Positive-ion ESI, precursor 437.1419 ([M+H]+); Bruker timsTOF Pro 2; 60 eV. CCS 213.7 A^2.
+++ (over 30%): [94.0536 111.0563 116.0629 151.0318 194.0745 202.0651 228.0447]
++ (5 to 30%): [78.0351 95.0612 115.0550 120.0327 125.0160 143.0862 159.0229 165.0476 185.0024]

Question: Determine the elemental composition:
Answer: C20H25ClN4O3S
Question: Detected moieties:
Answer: sulfonamide, urea, benzene ring, pyridine, pyrrolidine, aryl chloride
Question: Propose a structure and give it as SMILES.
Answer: CN(C)S(=O)(=O)c1ccc(NC(=O)N2CCC(c3cccc(Cl)c3)C2(C)C)nc1
